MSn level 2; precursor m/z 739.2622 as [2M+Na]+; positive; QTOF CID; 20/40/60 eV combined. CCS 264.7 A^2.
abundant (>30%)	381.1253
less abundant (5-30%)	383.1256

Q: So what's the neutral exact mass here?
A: 358.1363
Q: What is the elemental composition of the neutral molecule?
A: C16H23FN2O4S
Q: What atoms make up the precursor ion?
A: C32H46F2N4NaO8S2+
